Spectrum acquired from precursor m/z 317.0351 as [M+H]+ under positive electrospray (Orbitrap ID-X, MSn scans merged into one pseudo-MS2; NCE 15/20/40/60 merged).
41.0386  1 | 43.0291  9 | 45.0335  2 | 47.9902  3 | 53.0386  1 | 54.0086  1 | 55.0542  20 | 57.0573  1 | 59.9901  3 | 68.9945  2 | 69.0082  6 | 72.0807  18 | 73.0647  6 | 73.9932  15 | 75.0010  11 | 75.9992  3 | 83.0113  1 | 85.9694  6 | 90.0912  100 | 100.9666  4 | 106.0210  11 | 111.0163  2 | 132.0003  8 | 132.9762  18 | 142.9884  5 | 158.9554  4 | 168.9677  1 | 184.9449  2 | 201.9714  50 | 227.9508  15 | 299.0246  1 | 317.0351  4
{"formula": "C8H11F3N4O2S2", "fragments": "201.9714 C3H3F3N3S2+; 90.0912 C4H12NO+; 55.0542 C4H7+", "rdbe": "4", "smiles": "CC(CO)CNC(=O)Nc1nnc(SC(F)(F)F)s1"}
